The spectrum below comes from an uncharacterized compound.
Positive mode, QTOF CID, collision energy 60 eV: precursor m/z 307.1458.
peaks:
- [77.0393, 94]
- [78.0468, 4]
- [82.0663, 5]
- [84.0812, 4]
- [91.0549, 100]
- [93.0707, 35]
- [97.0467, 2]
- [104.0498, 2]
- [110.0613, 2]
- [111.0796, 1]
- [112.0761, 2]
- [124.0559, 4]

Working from [M+H]+: M = 307.1458 - 1.0073 = 306.1385 Da.
Candidates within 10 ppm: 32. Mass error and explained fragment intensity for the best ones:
C16H19FN2O3 +1.8 ppm, 100%
C9H16F2N8O2 +6.8 ppm, 100%
C14H18F4N2O +9.8 ppm, 100%
C9H16F2N8O2 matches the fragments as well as C16H19FN2O3; still, the formula is C16H19FN2O3 (+1.8 ppm, RDBE 8).
Working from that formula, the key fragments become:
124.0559 C7H7FN+, loss of C9H13NO3
84.0812 C5H10N+, loss of C11H10FNO3; tetrahydropyridinium (piperidine type)
82.0663 C5H8N+, loss of C11H12FNO3
78.0468 C6H6+, loss of C10H14FN2O3
Suggested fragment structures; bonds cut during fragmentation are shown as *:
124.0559 *Nc1cccc(C)c1F
Confirmed: Cc1cccc(NC(=O)C(=O)N2C3CCC2CC(O)C3)c1F (C16H19FN2O3).
